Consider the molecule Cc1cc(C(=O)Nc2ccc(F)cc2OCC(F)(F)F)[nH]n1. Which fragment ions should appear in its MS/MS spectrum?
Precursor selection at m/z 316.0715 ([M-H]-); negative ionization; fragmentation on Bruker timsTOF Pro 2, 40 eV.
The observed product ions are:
mz: [125.028, 148.021, 216.058, 232.053, 120.026, 189.048, 152.015, 213.034, 128.015, 173.041, 100.020, 241.029, 127.033, 201.036, 68.996, 256.054, 79.000, 187.032, 106.041, 176.040]
i: [1.000, 0.622, 0.573, 0.387, 0.362, 0.306, 0.242, 0.211, 0.172, 0.140, 0.115, 0.113, 0.105, 0.087, 0.087, 0.082, 0.077, 0.068, 0.063, 0.062]
